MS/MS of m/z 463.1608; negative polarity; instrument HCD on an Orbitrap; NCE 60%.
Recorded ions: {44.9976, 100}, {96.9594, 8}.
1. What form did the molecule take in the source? [M+HCOO]-
2. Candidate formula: C22H26O8
3. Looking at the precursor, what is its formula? C23H27O10-
4. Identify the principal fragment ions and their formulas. 44.9976 CHO2-
5. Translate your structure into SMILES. COc1cc(C2c3cc4c(cc3C(O)C(CO)C2CO)OCO4)cc(OC)c1OC
6. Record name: Picropodophyllol
